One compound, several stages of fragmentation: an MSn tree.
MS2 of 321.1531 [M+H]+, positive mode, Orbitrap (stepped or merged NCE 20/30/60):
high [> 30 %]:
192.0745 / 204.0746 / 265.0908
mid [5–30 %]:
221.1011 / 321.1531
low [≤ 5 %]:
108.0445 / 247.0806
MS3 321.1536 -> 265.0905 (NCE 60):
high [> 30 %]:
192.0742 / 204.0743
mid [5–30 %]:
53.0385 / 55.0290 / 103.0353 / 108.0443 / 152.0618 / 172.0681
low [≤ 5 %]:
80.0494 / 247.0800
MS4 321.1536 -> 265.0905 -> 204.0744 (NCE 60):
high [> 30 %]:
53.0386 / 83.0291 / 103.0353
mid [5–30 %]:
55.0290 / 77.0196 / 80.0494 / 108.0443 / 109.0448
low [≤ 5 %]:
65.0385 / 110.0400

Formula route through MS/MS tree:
C13H20F3N4O2+ -(C4H8)-> C9H12F3N4O2+ -(CH3NO2)-> C8H9F3N3+
Provide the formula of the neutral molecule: C13H19F3N4O2. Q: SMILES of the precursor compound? CC(C)(C)OC(=O)NCc1nnc2n1CC(C(F)(F)F)CC2.
